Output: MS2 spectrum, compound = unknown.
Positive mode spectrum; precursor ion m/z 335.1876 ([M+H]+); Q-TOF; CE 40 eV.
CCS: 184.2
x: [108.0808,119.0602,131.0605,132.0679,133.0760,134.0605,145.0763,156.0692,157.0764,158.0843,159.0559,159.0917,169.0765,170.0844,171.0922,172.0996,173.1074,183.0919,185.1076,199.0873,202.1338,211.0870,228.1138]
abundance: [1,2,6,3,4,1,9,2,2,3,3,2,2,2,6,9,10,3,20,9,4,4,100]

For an [M+H]+ ion, the uncharged species has mass 335.1876 - 1.0073 = 334.1803 Da.
10 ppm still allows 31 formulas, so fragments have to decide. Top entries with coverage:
C17H23FN4O2 -0.5 ppm, 98%
C20H22N4O +2.9 ppm, 100%
C17H26N4OS -7.2 ppm, 98%
Tied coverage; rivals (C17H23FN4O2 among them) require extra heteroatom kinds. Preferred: C20H22N4O, +2.9 ppm, RDBE 12.
So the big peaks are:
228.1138 C13H14N3O+, loss of C7H9N
185.1076 C12H13N2+, loss of C8H10N2O
173.1074 C11H13N2+, loss of C9H10N2O
172.0996 C11H12N2+, loss of C9H11N2O
145.0763 C9H9N2+, loss of C11H14N2O
Pieces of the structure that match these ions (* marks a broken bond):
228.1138 *C(=O)N1CCCC(c2nc3ccccc3[nH]2)C1
185.1076 *CCCC(C*)c1nc2ccccc2[nH]1
Solution: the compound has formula C20H22N4O and SMILES Cc1cccc(NC(=O)N2CCCC(c3nc4ccccc4[nH]3)C2)c1.
